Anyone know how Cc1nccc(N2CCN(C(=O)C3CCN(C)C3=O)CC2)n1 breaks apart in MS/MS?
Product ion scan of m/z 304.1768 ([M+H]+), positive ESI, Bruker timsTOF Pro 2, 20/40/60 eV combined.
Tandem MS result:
#m/z,height (%)
304.1770,100
179.1295,44
136.0875,39
98.0604,11
138.0920,7
195.1133,7
126.0552,6
93.0451,5
95.0610,4
162.1031,4
70.0650,3
169.0973,3
125.0712,3
109.0764,3
110.0724,3
